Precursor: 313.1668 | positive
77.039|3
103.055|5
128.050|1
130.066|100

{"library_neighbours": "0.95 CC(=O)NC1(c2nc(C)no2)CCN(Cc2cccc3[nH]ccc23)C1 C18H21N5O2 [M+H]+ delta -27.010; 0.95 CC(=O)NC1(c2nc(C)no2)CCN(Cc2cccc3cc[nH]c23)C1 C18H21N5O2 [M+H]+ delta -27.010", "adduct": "[M+H]+", "formula": "C17H20N4O2", "smiles": "Cc1noc(C2CCC(CNCc3cccc4cc[nH]c34)O2)n1", "instrument": "Bruker timsTOF Pro 2", "collision_energy": "20/40/60 eV combined", "ccs": "170.3"}
